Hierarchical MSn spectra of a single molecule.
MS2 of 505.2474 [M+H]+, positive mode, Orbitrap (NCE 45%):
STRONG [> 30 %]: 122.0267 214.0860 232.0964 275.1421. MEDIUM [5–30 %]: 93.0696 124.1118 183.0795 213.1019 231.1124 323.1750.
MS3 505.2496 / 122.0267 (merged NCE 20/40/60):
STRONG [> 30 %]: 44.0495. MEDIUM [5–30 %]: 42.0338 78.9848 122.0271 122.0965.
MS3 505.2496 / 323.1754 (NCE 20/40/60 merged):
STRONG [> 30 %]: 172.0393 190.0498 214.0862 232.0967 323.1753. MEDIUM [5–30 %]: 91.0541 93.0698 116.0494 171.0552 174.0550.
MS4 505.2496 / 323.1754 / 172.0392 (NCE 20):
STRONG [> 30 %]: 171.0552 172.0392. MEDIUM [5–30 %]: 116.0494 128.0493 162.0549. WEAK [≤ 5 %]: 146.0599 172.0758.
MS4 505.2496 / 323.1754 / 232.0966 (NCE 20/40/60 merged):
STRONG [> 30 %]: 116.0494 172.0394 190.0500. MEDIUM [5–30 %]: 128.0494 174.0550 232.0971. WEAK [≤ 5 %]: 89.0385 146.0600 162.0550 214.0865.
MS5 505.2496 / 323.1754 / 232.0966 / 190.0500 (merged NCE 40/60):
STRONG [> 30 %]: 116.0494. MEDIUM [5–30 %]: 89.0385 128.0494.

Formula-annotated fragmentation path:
C25H37N4O5S+, minus C22H29N3O3 gives C3H8NO2S+
C25H37N4O5S+, minus C5H14N2O3S gives C20H23N2O2+, minus C10H17N gives C10H6NO2+
Q: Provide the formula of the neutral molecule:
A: C25H36N4O5S
Q: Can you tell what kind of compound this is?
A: Quinolines and derivatives
Q: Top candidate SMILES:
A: CC(C)n1c(=O)c(C(=O)NC2CC3CCC(C2)N3CC(O)CN(C)S(C)(=O)=O)cc2ccccc21
Q: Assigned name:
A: Velusetrag
